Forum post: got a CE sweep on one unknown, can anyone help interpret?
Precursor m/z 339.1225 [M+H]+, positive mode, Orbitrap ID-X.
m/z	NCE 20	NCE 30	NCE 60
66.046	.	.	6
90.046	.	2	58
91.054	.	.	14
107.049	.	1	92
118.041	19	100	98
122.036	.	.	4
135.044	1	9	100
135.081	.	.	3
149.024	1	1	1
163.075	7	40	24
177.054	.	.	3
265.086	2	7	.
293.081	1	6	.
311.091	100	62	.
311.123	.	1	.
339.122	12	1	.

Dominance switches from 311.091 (C18H15O5+) to 135.044 (C8H7O2+) across the collision energy range.
Question: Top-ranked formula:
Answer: C20H18O5
Question: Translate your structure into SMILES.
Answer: CCOC(=O)c1ccc(COc2ccc3c(C)cc(=O)oc3c2)cc1
